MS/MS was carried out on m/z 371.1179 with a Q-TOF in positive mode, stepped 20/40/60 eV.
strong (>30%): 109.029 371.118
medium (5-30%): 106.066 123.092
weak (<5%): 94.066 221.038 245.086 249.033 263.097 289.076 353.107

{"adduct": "[M+H]+", "formula": "C18H18N4O3S", "smiles": "Cc1occc1C(=O)Nc1nc(CC(=O)NCCc2cccnc2)cs1", "name": "2-methyl-N-[4-({[2-(pyridin-3-yl)ethyl]carbamoyl}methyl)-1,3-thiazol-2-yl]furan-3-carboxamide"}
